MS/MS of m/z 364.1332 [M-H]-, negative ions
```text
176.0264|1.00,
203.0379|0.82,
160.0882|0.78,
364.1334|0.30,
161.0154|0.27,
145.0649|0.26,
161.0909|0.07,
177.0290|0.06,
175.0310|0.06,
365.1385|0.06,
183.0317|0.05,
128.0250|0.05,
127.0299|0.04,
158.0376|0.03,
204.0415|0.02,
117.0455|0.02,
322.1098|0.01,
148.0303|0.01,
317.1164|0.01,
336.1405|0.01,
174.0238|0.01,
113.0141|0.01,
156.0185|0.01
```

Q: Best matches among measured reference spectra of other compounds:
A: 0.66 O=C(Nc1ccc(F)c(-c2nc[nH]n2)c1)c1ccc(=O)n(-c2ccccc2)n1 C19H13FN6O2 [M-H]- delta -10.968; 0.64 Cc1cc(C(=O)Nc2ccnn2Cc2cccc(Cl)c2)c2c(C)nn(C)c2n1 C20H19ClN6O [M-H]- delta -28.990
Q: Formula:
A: C18H16FN7O
Q: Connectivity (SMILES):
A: Cc1cc(C(=O)Nc2ccc(-n3cncn3)c(F)c2)c2c(C)nn(C)c2n1
Q: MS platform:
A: Bruker timsTOF Pro 2
Q: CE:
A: 40 eV
Q: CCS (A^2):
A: 191.3
